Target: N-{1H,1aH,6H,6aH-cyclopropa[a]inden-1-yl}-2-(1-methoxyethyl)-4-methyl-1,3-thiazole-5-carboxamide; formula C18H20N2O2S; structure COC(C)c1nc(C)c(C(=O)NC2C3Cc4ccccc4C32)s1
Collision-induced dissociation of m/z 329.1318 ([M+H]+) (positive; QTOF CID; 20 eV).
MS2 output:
Intense (above 30% of base peak): 126.0379 144.0813 181.0434 254.1004 256.0793 269.1108 297.1057 | Moderate (5-30%): 154.0327
